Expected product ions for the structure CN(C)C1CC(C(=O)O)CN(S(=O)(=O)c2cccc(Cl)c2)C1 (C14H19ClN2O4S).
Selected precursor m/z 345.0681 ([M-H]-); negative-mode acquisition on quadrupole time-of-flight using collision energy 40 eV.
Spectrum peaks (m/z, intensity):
- above 30% of base peak: 174.963 [C6H4ClO2S-]
- 5-30%: 256.022 [C11H11ClNO2S-], 301.080 [C13H18ClN2O2S-], 189.973 [C6H5ClNO2S-], 111.001 [C6H4Cl-], 245.015 [C9H10ClN2O2S-]
Ion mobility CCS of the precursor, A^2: 174.3
